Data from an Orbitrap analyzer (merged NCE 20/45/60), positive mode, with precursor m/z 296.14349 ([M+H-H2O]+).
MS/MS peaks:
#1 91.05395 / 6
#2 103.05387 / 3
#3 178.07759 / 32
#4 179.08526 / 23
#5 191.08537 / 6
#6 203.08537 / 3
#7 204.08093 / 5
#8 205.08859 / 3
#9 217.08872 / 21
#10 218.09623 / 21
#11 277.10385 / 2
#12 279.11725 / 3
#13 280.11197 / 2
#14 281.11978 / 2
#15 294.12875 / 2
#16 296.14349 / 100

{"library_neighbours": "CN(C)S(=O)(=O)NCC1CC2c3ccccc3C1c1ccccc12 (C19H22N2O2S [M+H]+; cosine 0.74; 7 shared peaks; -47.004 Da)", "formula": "C22H19NO", "precursor_ion": "C22H18N+", "fragments": "218.09623 C16H12N+; 217.08872 C16H11N+; 179.08526 C14H11+; 178.07759 C14H10+; 91.05395 C7H7+", "smiles": "OC(Cc1c[nH]c2ccccc12)(c1ccccc1)c1ccccc1"}
